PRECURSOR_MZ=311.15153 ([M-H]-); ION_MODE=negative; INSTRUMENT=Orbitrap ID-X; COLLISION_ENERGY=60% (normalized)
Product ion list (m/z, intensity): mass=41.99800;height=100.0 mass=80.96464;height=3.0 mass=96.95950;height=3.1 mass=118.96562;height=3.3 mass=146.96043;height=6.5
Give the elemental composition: C17H20N4O2
Translate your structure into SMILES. Cc1ccc(C(=O)NCCCNC(=O)c2cnccn2)cc1C
